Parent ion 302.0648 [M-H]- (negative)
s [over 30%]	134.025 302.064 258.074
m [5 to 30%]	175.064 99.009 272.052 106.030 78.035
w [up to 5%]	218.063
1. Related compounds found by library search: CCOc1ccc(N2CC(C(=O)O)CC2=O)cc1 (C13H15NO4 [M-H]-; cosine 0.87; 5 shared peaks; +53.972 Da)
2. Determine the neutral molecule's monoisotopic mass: 303.0718
3. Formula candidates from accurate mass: C13H12F3NO4 (+0.8 ppm), C9H11F2N7OS (+2.3 ppm), C11H20ClF2NS2 (+8.9 ppm); 49 CHNOPSFCl formulas within 10 ppm
4. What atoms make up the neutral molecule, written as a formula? C13H12F3NO4
5. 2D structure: O=C(O)C1CC(=O)N(c2ccc(OCC(F)(F)F)cc2)C1
6. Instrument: Bruker timsTOF Pro 2
7. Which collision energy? 20/40/60 eV combined
8. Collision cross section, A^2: 182.6
